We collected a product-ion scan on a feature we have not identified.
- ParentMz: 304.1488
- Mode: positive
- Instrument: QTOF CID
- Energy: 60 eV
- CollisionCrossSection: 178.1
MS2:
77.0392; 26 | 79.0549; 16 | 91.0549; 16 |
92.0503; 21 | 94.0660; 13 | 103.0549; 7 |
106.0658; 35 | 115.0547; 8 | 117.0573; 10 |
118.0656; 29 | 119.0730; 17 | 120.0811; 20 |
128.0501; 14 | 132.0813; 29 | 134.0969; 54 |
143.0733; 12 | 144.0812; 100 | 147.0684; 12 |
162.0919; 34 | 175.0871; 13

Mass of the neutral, [M+H]+ basis: 304.1488 - 1.0073 = 303.1415 Da
At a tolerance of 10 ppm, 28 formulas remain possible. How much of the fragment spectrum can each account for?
C16H21N3OS +3.3 ppm, 97%
C18H19F2NO -6.4 ppm, 97%
C18H22ClNO +8.4 ppm, 95%
C17H22NO2P +8.9 ppm, 95%
C13H17N7O2 -9.4 ppm, 97%
Fragment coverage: C16H21N3OS equals C13H17N7O2. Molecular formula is C16H21N3OS (+3.3 ppm, RDBE 8).
Formulas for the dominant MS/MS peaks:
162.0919 C10H12NO+, loss of C6H10N2S
144.0812 C10H10N+, loss of C6H12N2OS
134.0969 C9H12N+, loss of C7H10N2OS
132.0813 C9H10N+, loss of C7H12N2OS
118.0656 C8H8N+, loss of C8H14N2OS
92.0503 C6H6N+, loss of C10H16N2OS
77.0392 C6H5+, loss of C10H17N3OS
Bond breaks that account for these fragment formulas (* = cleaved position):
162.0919 *C(=O)c1ccc(C)nc1C(C)C
134.0969 *c1ccc(C)nc1C(C)C
132.0813 *c1ccc(C)nc1C(C)C
92.0503 *c1ccc(C)nc1*
Compound: 6-methyl-N-[2-(5-methyl-1,3-thiazol-2-yl)ethyl]-2-(propan-2-yl)pyridine-3-carboxamide. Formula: C16H21N3OS. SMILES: Cc1ccc(C(=O)NCCc2ncc(C)s2)c(C(C)C)n1.
